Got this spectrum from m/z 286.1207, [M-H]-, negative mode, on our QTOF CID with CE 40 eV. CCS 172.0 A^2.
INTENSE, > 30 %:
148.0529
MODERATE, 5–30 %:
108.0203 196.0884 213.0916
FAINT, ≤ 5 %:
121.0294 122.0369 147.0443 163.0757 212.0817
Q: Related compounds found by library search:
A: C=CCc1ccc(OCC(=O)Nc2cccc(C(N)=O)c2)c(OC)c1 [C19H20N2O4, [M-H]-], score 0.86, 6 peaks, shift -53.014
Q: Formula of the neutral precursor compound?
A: C15H17N3O3
Q: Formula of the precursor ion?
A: C15H16N3O3-
Q: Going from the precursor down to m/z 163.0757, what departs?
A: C5H5N3O
Q: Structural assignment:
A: C=CCc1ccc(OCC(=O)Nc2cc[nH]n2)c(OC)c1
